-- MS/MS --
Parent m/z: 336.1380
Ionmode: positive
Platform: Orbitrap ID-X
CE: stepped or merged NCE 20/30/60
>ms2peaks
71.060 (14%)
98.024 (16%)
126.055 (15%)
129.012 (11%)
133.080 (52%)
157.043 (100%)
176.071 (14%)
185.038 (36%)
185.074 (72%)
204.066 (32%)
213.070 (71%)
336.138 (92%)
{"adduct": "[M+H]+", "formula": "C16H21N3O3S", "groups": "amide, lactam, methoxy, thioether, benzene ring", "smiles": "C1C(=O)N(CC)C(=NCC)SC1C(=O)Nc1ccccc1OC"}
